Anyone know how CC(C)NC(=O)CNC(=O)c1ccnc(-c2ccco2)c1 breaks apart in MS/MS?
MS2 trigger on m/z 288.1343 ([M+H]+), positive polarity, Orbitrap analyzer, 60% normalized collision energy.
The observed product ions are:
mz <- c(117.057, 145.052, 173.071, 177.042, 201.066)
intensity <- c(76, 999, 41, 364, 488)
